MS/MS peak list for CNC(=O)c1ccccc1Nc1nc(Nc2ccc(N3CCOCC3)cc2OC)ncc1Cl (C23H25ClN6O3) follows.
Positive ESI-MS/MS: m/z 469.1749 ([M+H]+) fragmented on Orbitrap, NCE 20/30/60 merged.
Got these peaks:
-----
[469.173, 613] C23H26ClN6O3+
[438.132, 663] C22H21ClN5O3+
[403.164, 422]
[402.156, 38] C22H20N5O3+
[388.141, 54] C21H18N5O3+
[372.146, 999] C21H18N5O2+
[360.145, 72] C20H18N5O2+
[314.104, 303] C18H12N5O+
[302.080, 20] C14H13ClN5O+
[275.093, 23]
[193.110, 44]
[191.094, 32]
[165.102, 68] C9H13N2O+
[135.068, 56]
[133.052, 64]
-----
